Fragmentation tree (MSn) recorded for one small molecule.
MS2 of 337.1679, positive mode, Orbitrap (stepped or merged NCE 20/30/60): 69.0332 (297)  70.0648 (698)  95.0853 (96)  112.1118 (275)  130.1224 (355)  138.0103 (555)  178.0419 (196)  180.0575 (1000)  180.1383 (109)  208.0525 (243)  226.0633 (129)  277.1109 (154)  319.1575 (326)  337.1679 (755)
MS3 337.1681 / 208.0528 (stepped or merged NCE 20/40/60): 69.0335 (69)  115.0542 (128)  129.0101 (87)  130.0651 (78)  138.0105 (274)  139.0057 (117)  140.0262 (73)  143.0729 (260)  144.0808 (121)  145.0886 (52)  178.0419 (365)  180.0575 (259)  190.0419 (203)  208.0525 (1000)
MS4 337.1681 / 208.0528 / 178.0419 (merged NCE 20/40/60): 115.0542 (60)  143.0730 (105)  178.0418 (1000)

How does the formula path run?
C18H26ClN2O2+, minus C7H15NO gives C11H11ClNO+, minus CH2O gives C10H9ClN+
How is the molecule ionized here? [M+H]+. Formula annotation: C18H25ClN2O2. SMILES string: CC(O)CC1CCCN1C(=O)C1CCN(c2ccccc2Cl)C1. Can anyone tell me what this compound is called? 1-{1-[1-(2-chlorophenyl)pyrrolidine-3-carbonyl]pyrrolidin-2-yl}propan-2-ol.
